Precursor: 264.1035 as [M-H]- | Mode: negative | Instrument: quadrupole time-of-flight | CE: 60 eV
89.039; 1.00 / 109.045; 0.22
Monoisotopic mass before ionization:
265.1114
Candidate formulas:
C9H17ClFN5O (+0.8 ppm), C8H17FN5O2P (+1.5 ppm), C14H16FNO3 (-2.4 ppm), C11H17F2NO4 (-6.7 ppm), C10H20FN3S2 (+9.5 ppm); 17 CHNOPSFCl formulas within 10 ppm
Identify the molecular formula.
C14H16FNO3
Propose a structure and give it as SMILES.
Cc1ccc(C(=O)NC2(C(=O)O)CCCC2)cc1F
